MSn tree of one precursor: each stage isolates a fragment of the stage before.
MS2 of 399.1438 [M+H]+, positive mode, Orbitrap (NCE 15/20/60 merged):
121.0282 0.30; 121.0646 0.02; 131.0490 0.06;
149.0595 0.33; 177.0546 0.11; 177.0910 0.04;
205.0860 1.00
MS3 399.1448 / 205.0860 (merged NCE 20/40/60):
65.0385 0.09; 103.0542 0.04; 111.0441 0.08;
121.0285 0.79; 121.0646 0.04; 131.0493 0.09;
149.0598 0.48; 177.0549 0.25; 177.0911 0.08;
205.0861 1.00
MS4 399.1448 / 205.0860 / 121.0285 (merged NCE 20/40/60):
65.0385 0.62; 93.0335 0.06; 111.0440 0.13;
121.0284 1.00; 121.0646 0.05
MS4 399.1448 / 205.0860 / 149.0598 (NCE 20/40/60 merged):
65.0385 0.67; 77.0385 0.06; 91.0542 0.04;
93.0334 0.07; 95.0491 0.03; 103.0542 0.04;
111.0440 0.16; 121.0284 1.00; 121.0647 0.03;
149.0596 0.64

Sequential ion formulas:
C22H23O7+, minus C10H10O4 gives C12H13O3+, minus C5H8O gives C7H5O2+
C22H23O7+, minus C10H10O4 gives C12H13O3+, minus C3H4O gives C9H9O2+
{"formula": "C22H22O7", "smiles": "CCOc1ccc(C(=O)CCC(=O)OCC(=O)c2ccc3c(c2)OCCO3)cc1"}
